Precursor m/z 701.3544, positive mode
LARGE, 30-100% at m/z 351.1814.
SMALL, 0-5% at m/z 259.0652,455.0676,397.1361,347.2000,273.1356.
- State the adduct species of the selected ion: [2M+H]+
- Empirical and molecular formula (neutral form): C20H22N4O2
- Assigned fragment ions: 351.1814 C20H23N4O2+
- Canonical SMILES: O=C(NC1CCC(O)CC1)c1cnc2c(cnn2Cc2ccccc2)c1
- MS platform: Bruker timsTOF Pro 2
- Which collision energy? 40 eV
- CCS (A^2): 261.0
